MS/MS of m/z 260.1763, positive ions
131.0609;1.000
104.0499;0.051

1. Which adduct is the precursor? [M+H]+
2. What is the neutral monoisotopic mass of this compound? 259.1685
3. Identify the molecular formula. C15H21N3O
4. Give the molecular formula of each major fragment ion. 131.0609 C8H7N2+
5. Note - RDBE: 7
6. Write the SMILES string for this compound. OCC1CCC(NCc2ccc3[nH]cnc3c2)CC1
7. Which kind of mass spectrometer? Bruker timsTOF Pro 2
8. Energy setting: 40 eV
9. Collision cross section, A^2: 169.9
